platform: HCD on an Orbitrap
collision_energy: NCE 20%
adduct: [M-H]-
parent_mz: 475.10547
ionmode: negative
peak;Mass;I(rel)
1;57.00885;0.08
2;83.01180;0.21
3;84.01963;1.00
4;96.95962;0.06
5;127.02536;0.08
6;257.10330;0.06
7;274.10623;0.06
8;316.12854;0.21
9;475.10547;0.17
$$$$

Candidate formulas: C21H22Cl2N6O3 (-0.6 ppm), C19H32Cl2FO4PS (+1.6 ppm), C16H20F3N8O2PS (+1.6 ppm), C24H20ClF3N2O3 (+2.7 ppm), C18H22ClFN4O8 (+3.6 ppm); 217 CHNOPSFCl formulas within 5 ppm. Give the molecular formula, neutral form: C21H22Cl2N6O3. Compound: 4-amino-N'-[2-[(2,4-dichlorobenzyl)oxy]-4-(diethylamino)benzylidene]-1,2,5-oxadiazole-3-carbohydrazide. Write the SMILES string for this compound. O=C(NN=Cc1ccc(N(CC)CC)cc1OCc1ccc(Cl)cc1Cl)c1nonc1N.
